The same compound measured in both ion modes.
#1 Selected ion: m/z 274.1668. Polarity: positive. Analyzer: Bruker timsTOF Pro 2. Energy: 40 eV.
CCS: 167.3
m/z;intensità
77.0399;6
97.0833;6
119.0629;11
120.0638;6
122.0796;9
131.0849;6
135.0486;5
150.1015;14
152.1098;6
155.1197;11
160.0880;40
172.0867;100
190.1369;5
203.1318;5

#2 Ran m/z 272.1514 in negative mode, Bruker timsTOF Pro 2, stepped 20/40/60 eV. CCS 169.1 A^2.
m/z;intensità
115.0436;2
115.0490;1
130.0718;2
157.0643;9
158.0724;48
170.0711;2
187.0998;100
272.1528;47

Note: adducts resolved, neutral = 273.1595 from 274.1668 as [M+H]+; 273.1587 from 272.1514 as [M-H]-.
Composition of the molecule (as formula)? C14H19N5O
Which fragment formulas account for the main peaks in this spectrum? from the [M+H]+ precursor, 203.1318 C11H15N4+, 160.0880 C9H10N3+, 77.0399 C6H5+
Which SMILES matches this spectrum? CN(C)CC(=O)NCCc1nc(-c2ccccc2)n[nH]1
